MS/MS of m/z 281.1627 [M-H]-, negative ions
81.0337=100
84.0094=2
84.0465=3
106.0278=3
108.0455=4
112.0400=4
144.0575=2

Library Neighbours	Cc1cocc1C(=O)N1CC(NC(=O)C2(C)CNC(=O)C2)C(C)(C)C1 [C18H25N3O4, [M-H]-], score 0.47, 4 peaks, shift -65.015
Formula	C13H22N4O3
Fragments	112.0400 C5H6NO2-; 108.0455 C6H6NO-; 81.0337 C5H5O-
Smiles	CC(C)(C)n1cc(NC(=O)NC2(CO)CCOC2)cn1
Instrument	Bruker timsTOF Pro 2
Collision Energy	60 eV
Ccs	175.8
